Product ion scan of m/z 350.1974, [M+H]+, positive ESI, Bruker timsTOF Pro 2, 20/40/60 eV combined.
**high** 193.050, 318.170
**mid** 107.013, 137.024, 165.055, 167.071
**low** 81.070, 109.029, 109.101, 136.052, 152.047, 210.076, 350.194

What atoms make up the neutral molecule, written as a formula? C19H27NO5. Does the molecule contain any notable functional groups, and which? amide, methoxy, benzene ring. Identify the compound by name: 8-methoxy-N-[(1-methoxy-4-methylcyclohexyl)methyl]-2,3-dihydro-1,4-benzodioxine-6-carboxamide. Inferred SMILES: COc1cc(C(=O)NCC2(OC)CCC(C)CC2)cc2c1OCCO2.
